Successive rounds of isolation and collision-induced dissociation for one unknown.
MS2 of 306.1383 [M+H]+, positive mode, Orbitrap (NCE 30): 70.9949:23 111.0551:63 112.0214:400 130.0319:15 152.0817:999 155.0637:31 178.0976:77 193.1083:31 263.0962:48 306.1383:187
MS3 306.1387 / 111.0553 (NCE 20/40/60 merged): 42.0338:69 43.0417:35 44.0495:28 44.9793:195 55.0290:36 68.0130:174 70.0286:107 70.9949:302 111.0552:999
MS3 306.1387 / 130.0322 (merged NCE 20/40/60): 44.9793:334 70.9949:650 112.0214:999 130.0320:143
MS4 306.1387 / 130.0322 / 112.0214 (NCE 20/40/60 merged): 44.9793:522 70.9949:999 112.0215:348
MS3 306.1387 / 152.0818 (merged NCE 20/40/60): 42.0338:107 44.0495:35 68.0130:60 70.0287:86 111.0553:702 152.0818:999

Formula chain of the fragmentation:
C14H20N5OS+, minus C9H13N3S gives C5H7N2O+
C14H20N5OS+, minus C7H10N2S gives C7H10N3O+
Molecular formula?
C14H19N5OS
Give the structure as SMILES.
COc1cc(N2CCN(Cc3csc(C)n3)CC2)ncn1
Structure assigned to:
4-methoxy-6-{4-[(2-methyl-1,3-thiazol-4-yl)methyl]piperazin-1-yl}pyrimidine
